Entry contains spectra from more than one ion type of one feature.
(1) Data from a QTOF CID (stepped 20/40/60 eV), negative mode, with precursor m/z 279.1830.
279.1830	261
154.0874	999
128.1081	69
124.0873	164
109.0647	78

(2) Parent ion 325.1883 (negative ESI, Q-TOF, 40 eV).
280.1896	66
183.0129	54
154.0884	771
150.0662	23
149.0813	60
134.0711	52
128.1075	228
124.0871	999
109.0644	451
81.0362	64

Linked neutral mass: 280.1903 from 279.1830 as [M-H]-, 280.1901 from 325.1883 as [M+HCOO]-
1. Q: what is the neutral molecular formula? C14H24N4O2
2. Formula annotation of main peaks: from the [M-H]- precursor, 154.0874 C8H12NO2-; 128.1081 C7H14NO-; 124.0873 C6H10N3-; 109.0647 C7H9O-
3. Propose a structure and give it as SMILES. CCc1nn(C)cc1NC(=O)NCC1(O)CCCCC1
4. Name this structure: 3-(3-ethyl-1-methyl-1H-pyrazol-4-yl)-1-[(1-hydroxycyclohexyl)methyl]urea
